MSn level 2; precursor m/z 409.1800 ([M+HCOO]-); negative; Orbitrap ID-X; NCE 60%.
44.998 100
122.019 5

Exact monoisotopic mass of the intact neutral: 364.1821. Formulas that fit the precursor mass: C19H28N2O3S (-0.7 ppm), C19H26ClFN4 (-3.3 ppm), C19H31ClF2S (+4.1 ppm); 27 CHNOPSFCl formulas within 5 ppm. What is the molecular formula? C19H28N2O3S. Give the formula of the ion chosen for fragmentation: C20H29N2O5S-. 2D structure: COC(=O)N1CCC(CNC(=O)Cc2ccc(SC(C)C)cc2)CC1.
